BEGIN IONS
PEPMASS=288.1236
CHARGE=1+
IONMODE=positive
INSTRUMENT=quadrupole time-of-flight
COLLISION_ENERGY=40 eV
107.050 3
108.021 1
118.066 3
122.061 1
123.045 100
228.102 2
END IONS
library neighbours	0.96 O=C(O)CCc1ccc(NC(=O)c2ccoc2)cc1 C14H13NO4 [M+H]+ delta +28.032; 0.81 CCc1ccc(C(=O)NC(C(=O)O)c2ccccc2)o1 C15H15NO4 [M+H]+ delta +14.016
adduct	[M+H]+
neutral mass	287.1158
candidate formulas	C7H19FN5O4P (+1.6 ppm), C16H17NO4 (+2.0 ppm), C13H21NO4S (-9.8 ppm); 30 CHNOPSFCl formulas within 10 ppm
formula	C16H17NO4
fragments	123.045 C7H7O2+; 118.066 C8H8N+; 107.050 C7H7O+
smiles	CCc1ccc(C(=O)Nc2ccc(CCC(=O)O)cc2)o1
name	3-[4-(5-ethylfuran-2-amido)phenyl]propanoic acid
